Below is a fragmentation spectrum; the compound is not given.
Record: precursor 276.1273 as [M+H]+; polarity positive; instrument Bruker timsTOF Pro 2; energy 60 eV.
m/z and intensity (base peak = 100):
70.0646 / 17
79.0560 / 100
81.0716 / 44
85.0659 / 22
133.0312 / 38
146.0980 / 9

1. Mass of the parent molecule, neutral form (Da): 275.1191
2. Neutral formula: C12H21NO4S
3. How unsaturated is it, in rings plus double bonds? 3
4. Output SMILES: CC1CC(C)C(C(=O)NC2(C)CCS(=O)(=O)C2)O1
